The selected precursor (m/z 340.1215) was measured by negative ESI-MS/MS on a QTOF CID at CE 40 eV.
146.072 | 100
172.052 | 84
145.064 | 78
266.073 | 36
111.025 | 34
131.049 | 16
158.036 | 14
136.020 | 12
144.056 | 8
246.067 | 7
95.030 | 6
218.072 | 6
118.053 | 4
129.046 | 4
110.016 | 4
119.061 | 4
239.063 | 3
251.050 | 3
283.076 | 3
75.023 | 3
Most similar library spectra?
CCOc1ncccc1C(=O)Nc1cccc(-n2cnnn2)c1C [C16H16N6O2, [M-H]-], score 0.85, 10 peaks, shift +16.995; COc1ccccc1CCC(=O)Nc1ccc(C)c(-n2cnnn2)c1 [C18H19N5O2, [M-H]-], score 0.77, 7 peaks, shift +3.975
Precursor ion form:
[M-H]-
Determine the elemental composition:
C17H16FN5O2
Structural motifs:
amide; benzene ring; aryl fluoride
Output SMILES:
CCOc1c(F)cccc1C(=O)Nc1ccc(C)c(-n2cnnn2)c1
